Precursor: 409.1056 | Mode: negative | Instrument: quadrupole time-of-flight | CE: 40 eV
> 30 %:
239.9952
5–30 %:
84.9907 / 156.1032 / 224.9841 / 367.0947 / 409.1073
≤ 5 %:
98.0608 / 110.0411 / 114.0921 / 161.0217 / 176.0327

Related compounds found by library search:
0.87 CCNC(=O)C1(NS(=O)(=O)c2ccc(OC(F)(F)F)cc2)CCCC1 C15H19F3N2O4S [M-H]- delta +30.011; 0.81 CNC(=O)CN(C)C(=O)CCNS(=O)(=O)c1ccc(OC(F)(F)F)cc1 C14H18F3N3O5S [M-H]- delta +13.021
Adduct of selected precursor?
[M-H]-
What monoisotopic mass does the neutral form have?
410.1123
Formulas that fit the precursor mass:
C16H21F3N2O5S (+1.3 ppm), C14H20F6N2O3S (+7.3 ppm), C19H24ClN2O4P (-8.2 ppm), C20H24Cl2N2O3 (-8.6 ppm), C23H12F2N6 (+9.1 ppm); 221 CHNOPSFCl formulas within 10 ppm
What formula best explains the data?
C16H21F3N2O5S
Main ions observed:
239.9952 C7H5F3NO3S-; 224.9841 C7H4F3O3S-; 156.1032 C8H14NO2-
Interpret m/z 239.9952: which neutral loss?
C9H15NO2
Any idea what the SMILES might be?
CC1CN(C(=O)CCNS(=O)(=O)c2ccc(OC(F)(F)F)cc2)CC(C)O1
